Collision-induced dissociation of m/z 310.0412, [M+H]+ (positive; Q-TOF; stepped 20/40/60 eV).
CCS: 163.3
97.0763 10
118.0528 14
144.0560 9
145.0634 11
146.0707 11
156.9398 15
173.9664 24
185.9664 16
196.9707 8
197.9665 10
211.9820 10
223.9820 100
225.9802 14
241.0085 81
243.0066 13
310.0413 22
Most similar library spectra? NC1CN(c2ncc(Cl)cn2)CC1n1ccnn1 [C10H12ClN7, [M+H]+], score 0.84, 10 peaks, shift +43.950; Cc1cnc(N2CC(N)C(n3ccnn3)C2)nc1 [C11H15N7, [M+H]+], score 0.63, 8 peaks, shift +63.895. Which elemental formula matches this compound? C10H12BrN7. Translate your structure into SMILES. NC1CN(c2ncc(Br)cn2)CC1n1ccnn1.
